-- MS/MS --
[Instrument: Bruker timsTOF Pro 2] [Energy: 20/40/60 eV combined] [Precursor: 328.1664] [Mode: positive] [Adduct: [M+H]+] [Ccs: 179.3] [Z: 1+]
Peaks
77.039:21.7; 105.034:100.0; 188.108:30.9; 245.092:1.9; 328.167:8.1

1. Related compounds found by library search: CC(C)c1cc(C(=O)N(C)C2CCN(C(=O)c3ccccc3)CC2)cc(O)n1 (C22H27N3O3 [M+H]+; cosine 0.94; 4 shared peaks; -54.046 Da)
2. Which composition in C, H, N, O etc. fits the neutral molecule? C18H21N3O3
3. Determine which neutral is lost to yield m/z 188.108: C6H8N2O2
4. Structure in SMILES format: O=C(c1ccccc1)N1CCCCC1c1nnc(C2CCCO2)o1
5. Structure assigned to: 1-benzoyl-2-{5-[(2R)-oxolan-2-yl]-1,3,4-oxadiazol-2-yl}piperidine
